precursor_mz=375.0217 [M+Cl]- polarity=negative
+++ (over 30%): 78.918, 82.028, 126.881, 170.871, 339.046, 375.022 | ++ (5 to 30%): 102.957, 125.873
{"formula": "C13H17BrN4O2", "fragments": "339.046 C13H16BrN4O2-, 82.028 C2H2N4-, 78.918 Br-", "diagnostic_ions": "78.918 = bromide", "groups": "benzene ring; aryl bromide", "smiles": "CCOc1cc(CNc2ncn[nH]2)cc(Br)c1OCC", "name": "N-(3-bromo-4,5-diethoxybenzyl)-1H-1,2,4-triazol-3-amine", "instrument": "Orbitrap ID-X, MSn scans merged into one pseudo-MS2", "collision_energy": "merged NCE 15/20/40/60"}
